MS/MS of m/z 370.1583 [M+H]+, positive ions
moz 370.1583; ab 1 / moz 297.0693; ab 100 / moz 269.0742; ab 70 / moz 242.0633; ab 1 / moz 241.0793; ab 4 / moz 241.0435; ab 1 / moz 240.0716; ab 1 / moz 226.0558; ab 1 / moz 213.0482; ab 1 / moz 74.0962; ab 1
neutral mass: 369.1511
formula: C20H23N3O2S
smiles: CCN(CC)C(=O)c1sc2nc(-c3ccco3)c3c(c2c1N)CCCC3
instrument: Orbitrap ID-X
collision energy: 45% (normalized)
